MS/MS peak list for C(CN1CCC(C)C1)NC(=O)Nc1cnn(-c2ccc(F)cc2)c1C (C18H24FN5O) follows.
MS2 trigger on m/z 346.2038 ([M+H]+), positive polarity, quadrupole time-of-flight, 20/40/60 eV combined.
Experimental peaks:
{"ions": [[112.1123,36,"C7H14N+"],[129.1389,37,"C7H17N2+"],[136.0559,24],[148.0561,13],[175.0670,22,"C10H8FN2+"],[218.0730,17,"C11H9FN3O+"],[261.1152,93,"C13H14FN4O+"],[346.2046,100,"C18H25FN5O+"]]}
CCS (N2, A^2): 191.8
